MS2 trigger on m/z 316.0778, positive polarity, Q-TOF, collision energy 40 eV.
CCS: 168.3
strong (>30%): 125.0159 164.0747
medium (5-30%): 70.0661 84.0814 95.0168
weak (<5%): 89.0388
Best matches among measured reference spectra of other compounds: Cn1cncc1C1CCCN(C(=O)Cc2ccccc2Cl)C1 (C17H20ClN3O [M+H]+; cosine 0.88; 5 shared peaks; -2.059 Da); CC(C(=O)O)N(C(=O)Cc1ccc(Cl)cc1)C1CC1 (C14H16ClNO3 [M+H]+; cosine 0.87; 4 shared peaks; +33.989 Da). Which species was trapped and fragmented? [M+H]+. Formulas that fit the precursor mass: C11H13N3O8 (+0.8 ppm), C14H18ClNO3S (+3.0 ppm), C14H12F3NO4 (-4.2 ppm), C9H10FN7O5 (-7.0 ppm); 60 CHNOPSFCl formulas within 10 ppm. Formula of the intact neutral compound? C14H18ClNO3S. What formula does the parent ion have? C14H19ClNO3S+. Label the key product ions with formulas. 164.0747 C6H14NO2S+; 125.0159 C7H6Cl+; 95.0168 C2H7O2S+; 84.0814 C5H10N+; 70.0661 C4H8N+. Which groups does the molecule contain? amide; sulfone; benzene ring; pyrrolidine; aryl chloride. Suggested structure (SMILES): CS(=O)(=O)CC1CCCN1C(=O)Cc1ccc(Cl)cc1.
